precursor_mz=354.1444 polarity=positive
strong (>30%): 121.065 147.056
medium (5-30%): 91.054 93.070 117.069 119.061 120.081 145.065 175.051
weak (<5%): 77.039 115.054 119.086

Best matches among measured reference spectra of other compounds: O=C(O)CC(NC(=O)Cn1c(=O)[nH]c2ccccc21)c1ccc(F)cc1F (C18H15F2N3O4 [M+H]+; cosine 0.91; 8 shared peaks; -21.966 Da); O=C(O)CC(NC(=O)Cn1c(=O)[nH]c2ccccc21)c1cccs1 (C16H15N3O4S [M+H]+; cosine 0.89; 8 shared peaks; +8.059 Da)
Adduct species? [M+H]+
Elemental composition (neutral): C19H19N3O4
Candidate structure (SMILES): Cc1ccccc1C(CC(=O)O)NC(=O)Cn1c(=O)[nH]c2ccccc21
Which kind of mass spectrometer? Bruker timsTOF Pro 2
Which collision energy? 40 eV
Collision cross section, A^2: 185.3
